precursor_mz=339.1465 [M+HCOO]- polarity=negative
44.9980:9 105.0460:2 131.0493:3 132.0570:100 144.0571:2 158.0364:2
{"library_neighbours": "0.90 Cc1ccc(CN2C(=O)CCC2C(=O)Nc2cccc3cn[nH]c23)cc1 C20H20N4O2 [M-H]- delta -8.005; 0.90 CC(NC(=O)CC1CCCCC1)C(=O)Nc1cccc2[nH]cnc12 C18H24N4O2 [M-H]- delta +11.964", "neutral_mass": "294.1481", "formula": "C17H18N4O", "fragments": "132.0570 C7H6N3-", "smiles": "CC(CNC(=O)Nc1ccc2[nH]ncc2c1)c1ccccc1", "instrument": "Orbitrap ID-X", "collision_energy": "NCE 60"}
